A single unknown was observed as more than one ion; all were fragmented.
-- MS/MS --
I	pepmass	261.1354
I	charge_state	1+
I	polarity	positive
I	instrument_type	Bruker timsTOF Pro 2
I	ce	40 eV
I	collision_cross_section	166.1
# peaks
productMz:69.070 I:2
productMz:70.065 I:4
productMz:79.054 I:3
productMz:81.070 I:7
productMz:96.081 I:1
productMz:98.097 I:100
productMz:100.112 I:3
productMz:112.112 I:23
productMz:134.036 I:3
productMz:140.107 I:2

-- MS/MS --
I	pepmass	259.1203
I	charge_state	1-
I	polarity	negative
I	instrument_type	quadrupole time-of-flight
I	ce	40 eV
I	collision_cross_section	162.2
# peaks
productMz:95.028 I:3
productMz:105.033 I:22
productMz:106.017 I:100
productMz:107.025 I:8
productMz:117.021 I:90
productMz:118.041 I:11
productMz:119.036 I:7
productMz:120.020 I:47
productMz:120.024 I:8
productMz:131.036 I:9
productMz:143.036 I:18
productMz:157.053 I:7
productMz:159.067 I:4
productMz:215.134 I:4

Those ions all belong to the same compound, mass 260.1281 from 261.1354 as [M+H]+, 260.1276 from 259.1203 as [M-H]-.
1. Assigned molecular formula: C13H16N4O2
2. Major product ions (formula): from the [M-H]- precursor, 215.134 C12H15N4-, 157.053 C8H5N4-, 107.025 C5H3N2O-
3. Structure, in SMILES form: N#Cc1cncn(CC(=O)N2CCCCCC2)c1=O
